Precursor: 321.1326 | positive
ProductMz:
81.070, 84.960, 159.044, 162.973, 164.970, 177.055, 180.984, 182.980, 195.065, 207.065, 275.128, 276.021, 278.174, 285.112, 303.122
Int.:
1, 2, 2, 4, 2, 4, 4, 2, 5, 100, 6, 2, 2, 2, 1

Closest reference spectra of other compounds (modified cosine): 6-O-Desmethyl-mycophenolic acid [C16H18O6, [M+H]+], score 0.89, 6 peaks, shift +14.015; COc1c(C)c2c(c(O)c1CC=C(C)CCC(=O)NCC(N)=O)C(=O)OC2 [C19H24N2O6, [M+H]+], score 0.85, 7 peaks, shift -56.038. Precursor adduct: [M+H]+. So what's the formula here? C17H20O6. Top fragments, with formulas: 275.128 C16H19O4+, 207.065 C11H11O4+, 195.065 C10H11O4+. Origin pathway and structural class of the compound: Polyketides; Cyclic polyketides; Phthalide derivatives. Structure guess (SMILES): O=C1OCc2c(C)c(OC)c(CC=C(C)CCC(=O)O)c(O)c21. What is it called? mycophenolic acid. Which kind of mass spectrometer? Orbitrap ID-X. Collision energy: NCE 30%.
